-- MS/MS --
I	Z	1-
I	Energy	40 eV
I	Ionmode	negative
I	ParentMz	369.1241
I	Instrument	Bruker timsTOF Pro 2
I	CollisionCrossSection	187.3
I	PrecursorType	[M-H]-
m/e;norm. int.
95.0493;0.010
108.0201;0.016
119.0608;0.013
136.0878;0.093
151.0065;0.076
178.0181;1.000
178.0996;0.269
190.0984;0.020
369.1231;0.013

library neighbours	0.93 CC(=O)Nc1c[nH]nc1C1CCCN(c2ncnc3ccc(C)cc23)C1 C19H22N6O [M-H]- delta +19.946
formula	C18H19ClN6O
rdbe	12
smiles	CC(=O)Nc1c[nH]nc1C1CCCN(c2ncnc3cc(Cl)ccc23)C1
name	N-{3-[1-(7-chloroquinazolin-4-yl)piperidin-3-yl]-1H-pyrazol-4-yl}acetamide
